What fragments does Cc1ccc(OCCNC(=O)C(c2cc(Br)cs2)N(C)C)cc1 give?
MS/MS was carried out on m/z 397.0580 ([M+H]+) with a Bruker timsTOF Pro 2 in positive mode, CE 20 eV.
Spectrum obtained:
133.065: 100%
150.092: 20%
190.087: 18%
219.943: 22%
352.000: 84%
397.058: 31%
CCS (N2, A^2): 184.7
